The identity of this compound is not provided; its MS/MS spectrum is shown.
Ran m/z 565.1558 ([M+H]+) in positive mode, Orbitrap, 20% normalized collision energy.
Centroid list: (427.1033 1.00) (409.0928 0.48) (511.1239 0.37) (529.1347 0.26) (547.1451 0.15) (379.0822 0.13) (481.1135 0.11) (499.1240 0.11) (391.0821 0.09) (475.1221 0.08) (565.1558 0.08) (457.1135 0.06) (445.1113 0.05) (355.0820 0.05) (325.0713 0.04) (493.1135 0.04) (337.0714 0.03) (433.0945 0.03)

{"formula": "C26H28O14", "class": "Flavonoid glycosides", "smiles": "O=c1cc(-c2ccc(O)cc2)oc2c(C3OCC(O)C(O)C3O)c(O)c(C3OC(CO)C(O)C(O)C3O)c(O)c12", "name": "Schaftoside"}
